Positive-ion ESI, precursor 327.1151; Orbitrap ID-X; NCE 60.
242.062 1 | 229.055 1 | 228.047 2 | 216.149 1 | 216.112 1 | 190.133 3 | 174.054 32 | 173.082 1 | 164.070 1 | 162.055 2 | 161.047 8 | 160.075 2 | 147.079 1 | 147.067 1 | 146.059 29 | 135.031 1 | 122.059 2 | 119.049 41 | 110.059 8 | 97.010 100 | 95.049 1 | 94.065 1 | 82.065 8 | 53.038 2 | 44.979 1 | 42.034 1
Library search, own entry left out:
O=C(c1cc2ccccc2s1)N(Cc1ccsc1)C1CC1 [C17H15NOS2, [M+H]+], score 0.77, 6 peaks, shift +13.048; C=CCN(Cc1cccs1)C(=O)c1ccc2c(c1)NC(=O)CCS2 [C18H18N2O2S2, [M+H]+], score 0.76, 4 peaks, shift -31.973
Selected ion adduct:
[M+H]+
Possible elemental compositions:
C19H19O3P (+2.0 ppm), C18H18N2O2S (-3.3 ppm), C12H23ClN2O4S (+3.4 ppm); 34 CHNOPSFCl formulas within 5 ppm
Formula:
C18H18N2O2S
Major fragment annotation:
174.054 C10H8NO2+, 161.047 C9H7NO2+, 146.059 C9H8NO+, 97.010 C5H5S+, 82.065 C5H8N+
Identify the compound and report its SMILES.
COc1ccc2cc(C(=O)N(Cc3ccsc3)C3CC3)[nH]c2c1
